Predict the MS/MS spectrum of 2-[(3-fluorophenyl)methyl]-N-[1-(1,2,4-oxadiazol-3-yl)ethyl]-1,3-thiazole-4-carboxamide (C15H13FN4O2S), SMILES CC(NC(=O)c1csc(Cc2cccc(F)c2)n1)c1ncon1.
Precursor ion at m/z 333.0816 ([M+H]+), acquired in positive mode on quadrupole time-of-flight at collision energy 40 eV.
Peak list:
**MAJOR, above 30% of base peak** 152.010	220.023 [C11H7FNOS+]
**MODERATE, 5-30%** 109.045 [C7H6F+]	192.028 [C10H7FNS+]	222.020 [C8H6N4O2S+]
**MINOR, below 5%** 165.017	191.020 [C10H6FNS+]	219.039 [C11H8FN2S+]
CCS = 177.6
